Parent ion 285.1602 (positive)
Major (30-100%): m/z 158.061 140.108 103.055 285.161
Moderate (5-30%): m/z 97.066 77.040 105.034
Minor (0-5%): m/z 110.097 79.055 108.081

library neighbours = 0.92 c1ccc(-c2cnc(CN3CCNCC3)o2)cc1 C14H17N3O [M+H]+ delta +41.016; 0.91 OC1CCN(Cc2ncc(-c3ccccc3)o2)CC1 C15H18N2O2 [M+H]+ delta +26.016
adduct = [M+H]+
candidate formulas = C17H20N2O2 (+1.6 ppm), C12H21ClN6 (+4.6 ppm), C10H25FN4S2 (+8.6 ppm), C13H26ClFO3 (-8.9 ppm); 23 CHNOPSFCl formulas within 10 ppm
formula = C17H20N2O2
precursor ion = C17H21N2O2+
fragments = 158.061 C10H8NO+; 140.108 C8H14NO+; 97.066 C6H9O+
diagnostic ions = 77.040 = phenyl
groups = tertiary amine; benzene ring; pyrrolidine
smiles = c1ccc(-c2cnc(CN3CCC4(CCOC4)C3)o2)cc1
instrument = Bruker timsTOF Pro 2
collision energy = 20/40/60 eV combined
ccs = 175.0
